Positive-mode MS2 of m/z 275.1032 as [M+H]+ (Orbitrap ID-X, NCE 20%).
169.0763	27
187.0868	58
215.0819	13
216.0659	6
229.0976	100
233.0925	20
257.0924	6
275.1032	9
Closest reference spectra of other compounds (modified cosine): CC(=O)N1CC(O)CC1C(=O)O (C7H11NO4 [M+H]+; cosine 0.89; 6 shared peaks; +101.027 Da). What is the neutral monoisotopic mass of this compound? 274.0954. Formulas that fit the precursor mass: C8H20Cl2N4O2 (-1.5 ppm), C14H14N2O4 (+2.1 ppm), C15H10N6 (-2.8 ppm), C17H13F3 (-3.7 ppm), C13H19ClO4 (-4.6 ppm); 17 CHNOPSFCl formulas within 5 ppm. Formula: C14H14N2O4. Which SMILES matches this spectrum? CC(=O)NC(Cc1c[nH]c2ccccc(=O)c12)C(=O)O.
